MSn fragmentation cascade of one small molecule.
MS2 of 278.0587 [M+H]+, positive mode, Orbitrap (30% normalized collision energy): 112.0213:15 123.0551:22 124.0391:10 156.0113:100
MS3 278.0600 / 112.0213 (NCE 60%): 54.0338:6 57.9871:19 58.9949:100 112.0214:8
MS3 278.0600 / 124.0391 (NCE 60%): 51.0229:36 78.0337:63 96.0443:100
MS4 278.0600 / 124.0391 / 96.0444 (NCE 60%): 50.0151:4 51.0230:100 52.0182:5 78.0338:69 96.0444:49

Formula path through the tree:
C12H12N3O3S+, minus C7H6N2O3 gives C5H6NS+
Question: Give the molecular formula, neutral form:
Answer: C12H11N3O3S
Question: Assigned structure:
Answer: s1cc(C(=O)O)nc1CCNC(=O)c1ccccn1
